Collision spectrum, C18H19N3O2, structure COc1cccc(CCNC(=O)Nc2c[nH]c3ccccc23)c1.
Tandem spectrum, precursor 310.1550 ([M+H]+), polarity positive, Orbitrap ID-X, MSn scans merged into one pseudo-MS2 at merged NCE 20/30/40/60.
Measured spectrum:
# Mass|relative abundance|annotation
310.1547|12|C18H20N3O2+
152.1067|24|C9H14NO+
135.0802|38|C9H11O+
133.0758|100|C8H9N2+
106.0650|62|C7H8N+
105.0696|19|C8H9+
79.0541|19|C6H7+
77.0384|12|C6H5+
